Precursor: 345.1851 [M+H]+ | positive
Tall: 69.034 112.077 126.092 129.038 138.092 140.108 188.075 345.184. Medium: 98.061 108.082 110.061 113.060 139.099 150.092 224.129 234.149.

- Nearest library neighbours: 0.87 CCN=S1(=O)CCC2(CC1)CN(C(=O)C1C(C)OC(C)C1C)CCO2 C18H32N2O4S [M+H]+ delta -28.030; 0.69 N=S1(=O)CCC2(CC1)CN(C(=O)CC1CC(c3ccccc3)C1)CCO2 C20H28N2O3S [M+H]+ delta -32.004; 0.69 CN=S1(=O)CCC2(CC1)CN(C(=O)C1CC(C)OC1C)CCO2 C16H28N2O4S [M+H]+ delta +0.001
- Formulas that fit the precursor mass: C16H28N2O4S (+2.5 ppm), C22H23F3 (+7.7 ppm), C14H27F3N2O2S (+9.6 ppm); 52 CHNOPSFCl formulas within 10 ppm
- Elemental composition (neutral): C16H28N2O4S
- Note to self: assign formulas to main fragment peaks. 188.075 C8H14NO2S+, 140.108 C8H14NO+, 126.092 C7H12NO+, 112.077 C6H10NO+, 69.034 C4H5O+
- Putative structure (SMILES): CCN=S1(=O)CCC2(CC1)CN(C(=O)C1CCOC1C)CCO2
- Instrument: Bruker timsTOF Pro 2
- Collision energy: 40 eV
- Collision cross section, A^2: 183.3
